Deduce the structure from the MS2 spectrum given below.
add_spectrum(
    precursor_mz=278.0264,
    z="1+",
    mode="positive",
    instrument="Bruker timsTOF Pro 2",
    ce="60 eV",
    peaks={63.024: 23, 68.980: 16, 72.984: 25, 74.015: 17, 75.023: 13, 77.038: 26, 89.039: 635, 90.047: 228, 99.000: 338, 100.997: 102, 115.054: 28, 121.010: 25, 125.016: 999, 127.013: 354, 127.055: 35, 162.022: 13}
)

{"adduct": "[M+H]+", "formula": "C11H8ClN5S", "smiles": "Clc1ccc(CSc2ccc3nnnn3n2)cc1"}
